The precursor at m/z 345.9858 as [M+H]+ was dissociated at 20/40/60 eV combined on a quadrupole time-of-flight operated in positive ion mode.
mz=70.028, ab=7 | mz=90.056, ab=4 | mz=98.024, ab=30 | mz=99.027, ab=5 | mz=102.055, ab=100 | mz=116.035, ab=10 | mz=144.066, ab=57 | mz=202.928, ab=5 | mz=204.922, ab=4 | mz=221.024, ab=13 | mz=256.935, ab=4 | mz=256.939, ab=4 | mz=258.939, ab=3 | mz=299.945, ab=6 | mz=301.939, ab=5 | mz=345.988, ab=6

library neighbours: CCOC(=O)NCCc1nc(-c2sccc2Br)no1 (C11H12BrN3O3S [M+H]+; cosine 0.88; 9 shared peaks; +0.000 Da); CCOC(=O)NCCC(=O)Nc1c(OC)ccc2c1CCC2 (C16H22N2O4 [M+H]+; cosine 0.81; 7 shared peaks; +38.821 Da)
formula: C11H12BrN3O3S
fragments: 102.055 C4H8NO2+; 98.024 C4H4NO2+; 70.028 C3H4NO+
smiles: CCOC(=O)NCCc1nc(-c2cc(Br)cs2)no1
